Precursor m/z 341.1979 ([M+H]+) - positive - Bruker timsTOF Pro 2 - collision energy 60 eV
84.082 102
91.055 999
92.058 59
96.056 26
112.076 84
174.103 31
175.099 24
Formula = C19H24N4O2
Fragments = 112.076 C6H10NO+; 91.055 C7H7+; 84.082 C5H10N+
Groups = amide; benzene ring; piperidine; imidazole
Smiles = c1ccccc1Cn1ccnc1NC(=O)C1CCCN(C(=O)CC)C1
